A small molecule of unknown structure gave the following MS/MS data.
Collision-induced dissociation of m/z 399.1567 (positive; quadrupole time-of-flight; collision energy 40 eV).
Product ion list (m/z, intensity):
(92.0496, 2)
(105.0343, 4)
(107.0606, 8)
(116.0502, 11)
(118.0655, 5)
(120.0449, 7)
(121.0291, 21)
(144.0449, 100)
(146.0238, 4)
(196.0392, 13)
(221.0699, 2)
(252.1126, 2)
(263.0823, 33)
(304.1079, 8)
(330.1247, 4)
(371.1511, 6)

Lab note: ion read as [M+H]+, so M = 399.1567 - 1.0073 = 398.1494 Da.
Searched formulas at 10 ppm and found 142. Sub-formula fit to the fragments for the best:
C14H20ClFN10O 0.0 ppm, 100%
C13H20FN10O2P +0.5 ppm, 100%
C22H18N6O2 +0.8 ppm, 100%
C19H19FN6O3 -2.1 ppm, 100%
Result: C22H18N6O2 (+0.8 ppm, RDBE 17). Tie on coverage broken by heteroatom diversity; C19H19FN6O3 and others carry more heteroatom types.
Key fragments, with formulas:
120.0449 C7H6NO+, loss of C15H13N5O
118.0655 C8H8N+, loss of C14H11N5O2
116.0502 C8H6N+, loss of C14H13N5O2
107.0606 C6H7N2+, loss of C16H12N4O2
105.0343 C7H5O+, loss of C15H14N6O; benzoyl
Substructures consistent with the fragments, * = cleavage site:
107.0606 *NCc1ccncc1
The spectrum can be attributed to N-(4-{[(pyridin-4-yl)methyl]carbamoyl}phenyl)-3-(1H-1,2,3-triazol-1-yl)benzamide, C22H18N6O2, O=C(NCc1ccncc1)c1ccc(NC(=O)c2cccc(-n3ccnn3)c2)cc1.
